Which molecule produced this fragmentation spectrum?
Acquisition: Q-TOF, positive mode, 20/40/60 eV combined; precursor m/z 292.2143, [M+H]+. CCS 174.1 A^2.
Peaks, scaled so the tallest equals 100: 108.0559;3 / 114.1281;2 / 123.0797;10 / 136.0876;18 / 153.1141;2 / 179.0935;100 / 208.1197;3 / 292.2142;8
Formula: C15H25N5O
Smiles: CC1(C)CN(C(=O)NCCc2nnc3n2CCC3)C1(C)C
